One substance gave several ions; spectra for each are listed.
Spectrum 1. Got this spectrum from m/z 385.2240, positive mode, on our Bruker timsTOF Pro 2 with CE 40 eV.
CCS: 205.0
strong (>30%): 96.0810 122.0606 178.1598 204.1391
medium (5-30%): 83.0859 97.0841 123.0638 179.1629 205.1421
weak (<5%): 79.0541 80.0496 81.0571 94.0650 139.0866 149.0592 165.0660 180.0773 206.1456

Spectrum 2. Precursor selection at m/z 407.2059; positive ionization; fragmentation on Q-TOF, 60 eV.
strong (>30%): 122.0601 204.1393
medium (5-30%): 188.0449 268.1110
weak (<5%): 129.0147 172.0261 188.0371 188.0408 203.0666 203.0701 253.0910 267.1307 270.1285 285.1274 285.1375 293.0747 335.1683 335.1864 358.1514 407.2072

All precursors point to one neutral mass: 384.2167 from 385.2240 as [M+H]+; 384.2167 from 407.2059 as [M+Na]+.
FORMULA	C21H28N4O3
FRAGMENTS	from the [M+H]+ precursor, 204.1391 C13H18NO+; 178.1598 C12H20N+; 122.0606 C7H8NO+; 96.0810 C6H10N+; 83.0859 C6H11+
SMILES	COc1ccc(NC(=O)c2cc(C)n(C3CCCCC3)c2C)cc1NC(N)=O
